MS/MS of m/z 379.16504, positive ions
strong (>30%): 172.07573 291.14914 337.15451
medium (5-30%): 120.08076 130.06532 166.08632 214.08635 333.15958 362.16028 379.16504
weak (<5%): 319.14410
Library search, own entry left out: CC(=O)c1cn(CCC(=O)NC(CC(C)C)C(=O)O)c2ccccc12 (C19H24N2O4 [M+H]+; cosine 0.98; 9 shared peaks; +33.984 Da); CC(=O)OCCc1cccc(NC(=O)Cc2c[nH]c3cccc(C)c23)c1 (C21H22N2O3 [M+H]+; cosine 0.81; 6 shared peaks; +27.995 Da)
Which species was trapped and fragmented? [M+H]+
Formulas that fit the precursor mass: C22H22N2O4 (-0.5 ppm), C23H18N6 (-4.0 ppm), C22H25ClF2O (+4.1 ppm); 49 CHNOPSFCl formulas within 5 ppm
Which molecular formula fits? C22H22N2O4
Class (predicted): Organic acids and derivatives > Carboxylic acids and derivatives > Amino acids, peptides, and analogues
Molecular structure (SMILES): CC(=O)c1cn(CCC(=O)NC(Cc2ccccc2)C(=O)O)c2ccccc12
Proper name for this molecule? EiM08-13451
MS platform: Orbitrap ID-X
Which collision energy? NCE 20%
